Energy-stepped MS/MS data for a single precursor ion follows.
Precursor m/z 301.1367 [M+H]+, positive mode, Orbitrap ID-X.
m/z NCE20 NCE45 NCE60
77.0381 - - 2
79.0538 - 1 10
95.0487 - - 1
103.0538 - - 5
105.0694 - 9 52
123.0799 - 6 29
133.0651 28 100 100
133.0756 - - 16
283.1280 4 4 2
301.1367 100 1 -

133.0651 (C9H9O+) becomes the base peak at high energy, while 301.1367 (C17H21N2OS+) holds that role at low energy.
1. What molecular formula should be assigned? C17H20N2OS
2. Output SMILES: Cc1cc(C)cc(C(=O)Nc2nc3c(s2)CC(C)CC3)c1
3. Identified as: 3,5-dimethyl-N-(6-methyl-4,5,6,7-tetrahydro-1,3-benzothiazol-2-yl)benzamide
